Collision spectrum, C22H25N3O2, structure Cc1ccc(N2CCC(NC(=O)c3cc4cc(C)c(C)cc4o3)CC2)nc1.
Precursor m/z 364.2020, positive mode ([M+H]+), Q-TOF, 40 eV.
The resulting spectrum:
92.0498 (5, C6H6N+), 121.0765 (100, C7H9N2+), 147.0919 (13, C9H11N2+), 173.0599 (15, C11H9O2+), 175.1233 (25, C11H15N2+)
Ion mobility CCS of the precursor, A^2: 198.2
